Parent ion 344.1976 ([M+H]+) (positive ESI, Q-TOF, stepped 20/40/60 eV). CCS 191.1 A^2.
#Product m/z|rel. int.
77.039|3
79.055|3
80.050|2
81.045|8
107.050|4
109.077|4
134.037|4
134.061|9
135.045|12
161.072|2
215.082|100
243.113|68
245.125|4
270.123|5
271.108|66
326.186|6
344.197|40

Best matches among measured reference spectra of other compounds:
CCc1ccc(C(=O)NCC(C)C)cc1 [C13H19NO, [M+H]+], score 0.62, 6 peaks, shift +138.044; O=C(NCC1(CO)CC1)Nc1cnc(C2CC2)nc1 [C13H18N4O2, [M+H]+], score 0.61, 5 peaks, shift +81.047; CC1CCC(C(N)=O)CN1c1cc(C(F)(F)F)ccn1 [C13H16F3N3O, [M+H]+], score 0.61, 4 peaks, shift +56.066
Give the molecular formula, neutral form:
C19H25N3O3
Inferred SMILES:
C(C)(C)CNC(=O)c1cc(C)ccc1OCc1nnc(C2CCC2)o1
Record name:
2-[(5-cyclobutyl-1,3,4-oxadiazol-2-yl)methoxy]-5-methyl-N-(2-methylpropyl)benzamide
